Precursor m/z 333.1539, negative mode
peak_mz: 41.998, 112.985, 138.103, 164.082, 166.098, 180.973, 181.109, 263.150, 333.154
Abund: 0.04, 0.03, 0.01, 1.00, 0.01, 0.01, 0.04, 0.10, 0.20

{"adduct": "[M-H]-", "candidate_formulas": "C16H27FO4S (-0.7 ppm), C9H22ClF3N8 (+1.1 ppm), C14H21F3N4O2 (-1.4 ppm), C17H20F2N4O (+2.0 ppm), C19H26O3S (+2.7 ppm); 17 CHNOPSFCl formulas within 5 ppm", "formula": "C14H21F3N4O2", "diagnostic_ions": "41.998 = cyanate", "smiles": "Cc1cc(CC(C)NC(=O)N2CCC(O)(C(F)(F)F)CC2)n[nH]1", "instrument": "Orbitrap ID-X", "collision_energy": "15% (normalized)"}
